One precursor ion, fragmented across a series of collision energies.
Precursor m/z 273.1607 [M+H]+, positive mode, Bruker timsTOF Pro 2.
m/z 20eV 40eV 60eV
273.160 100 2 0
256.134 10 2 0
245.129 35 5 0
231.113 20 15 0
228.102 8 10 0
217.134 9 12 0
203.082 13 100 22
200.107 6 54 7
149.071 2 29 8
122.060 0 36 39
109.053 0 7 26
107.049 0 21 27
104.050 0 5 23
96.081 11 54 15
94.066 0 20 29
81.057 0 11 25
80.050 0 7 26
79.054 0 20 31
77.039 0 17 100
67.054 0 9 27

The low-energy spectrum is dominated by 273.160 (C16H21N2O2+), the high-energy spectrum by 77.039 (C6H5+).
- Determine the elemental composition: C16H20N2O2
- SMILES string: CCOc1cc(NC(=O)C2(C#N)CCCC2)ccc1C
